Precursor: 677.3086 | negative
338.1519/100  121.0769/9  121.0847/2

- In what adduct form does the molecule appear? [2M-H]-
- Molecular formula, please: C19H21N3O3
- Can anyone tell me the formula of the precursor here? C38H41N6O6-
- What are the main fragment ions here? 338.1519 C19H20N3O3-; 121.0769 C7H9N2-
- Record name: 2-(1-methyl-1H-imidazol-2-yl)-5-oxo-1-[(1-phenylcyclopropyl)methyl]pyrrolidine-3-carboxylic acid
- Resolved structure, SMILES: Cn1ccnc1C1C(C(=O)O)CC(=O)N1CC1(c2ccccc2)CC1
- Instrument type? Bruker timsTOF Pro 2
- Which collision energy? 40 eV
- CCS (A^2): 254.4
